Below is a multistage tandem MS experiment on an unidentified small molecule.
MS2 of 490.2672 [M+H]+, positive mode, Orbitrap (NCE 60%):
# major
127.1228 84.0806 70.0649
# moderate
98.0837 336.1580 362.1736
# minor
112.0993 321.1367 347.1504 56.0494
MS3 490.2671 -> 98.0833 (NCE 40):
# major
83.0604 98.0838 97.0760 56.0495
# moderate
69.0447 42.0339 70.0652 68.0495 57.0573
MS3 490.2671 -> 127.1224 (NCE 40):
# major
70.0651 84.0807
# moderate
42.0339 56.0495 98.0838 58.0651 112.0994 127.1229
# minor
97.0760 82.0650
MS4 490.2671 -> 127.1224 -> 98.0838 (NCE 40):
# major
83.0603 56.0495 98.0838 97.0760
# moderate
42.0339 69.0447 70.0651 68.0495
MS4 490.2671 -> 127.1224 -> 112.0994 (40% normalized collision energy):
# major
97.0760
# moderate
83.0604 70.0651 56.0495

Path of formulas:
C25H32N9O2+ -(C20H22N7O2)-> C5H10N2+
C25H32N9O2+ -(C18H17N7O2)-> C7H15N2+ -(C2H5)-> C5H10N2+
C25H32N9O2+ -(C18H17N7O2)-> C7H15N2+ -(CH3)-> C6H12N2+
1. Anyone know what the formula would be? C25H31N9O2
2. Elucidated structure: COc1nn(C)cc1Nc1nccc(-c2c[nH]c3c(NC(=O)C(C)N4CCN(C)CC4)cccc23)n1
3. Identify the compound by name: golidocitinib
